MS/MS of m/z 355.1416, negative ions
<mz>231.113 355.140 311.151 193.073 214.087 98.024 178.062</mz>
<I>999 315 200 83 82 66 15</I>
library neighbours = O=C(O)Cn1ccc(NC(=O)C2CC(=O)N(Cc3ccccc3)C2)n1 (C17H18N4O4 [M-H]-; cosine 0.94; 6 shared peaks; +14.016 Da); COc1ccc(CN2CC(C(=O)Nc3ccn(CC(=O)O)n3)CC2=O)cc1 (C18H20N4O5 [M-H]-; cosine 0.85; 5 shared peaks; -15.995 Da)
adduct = [M-H]-
candidate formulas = C18H20N4O4 (+1.2 ppm), C12H26Cl2N6O2 (-1.6 ppm), C13H26F2N4OS2 (-7.7 ppm); 71 CHNOPSFCl formulas within 10 ppm
formula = C18H20N4O4
fragments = 311.151 C17H19N4O2-, 231.113 C13H15N2O2-, 193.073 C8H9N4O2-
neutral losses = CO2 (carbon dioxide) to 311.151
groups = carboxylic acid, amide, lactam, benzene ring, pyrazole
smiles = CC(c1ccccc1)N1CC(C(=O)Nc2ccn(CC(=O)O)n2)CC1=O
instrument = Bruker timsTOF Pro 2
collision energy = 20 eV
ccs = 181.2
